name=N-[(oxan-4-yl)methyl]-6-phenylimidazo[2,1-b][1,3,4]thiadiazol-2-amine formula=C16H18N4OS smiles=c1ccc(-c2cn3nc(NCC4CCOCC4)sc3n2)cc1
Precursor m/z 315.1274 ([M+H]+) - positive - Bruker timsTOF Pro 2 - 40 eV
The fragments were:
117.0583	100
175.0330	60
148.0224	59
176.0404	30
315.1279	19	C16H19N4OS+
217.0549	10	C10H9N4S+
121.0113	5
229.0546	4	C11H9N4S+
99.0815	3	C6H11O+
Ion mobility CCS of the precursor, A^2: 181.8
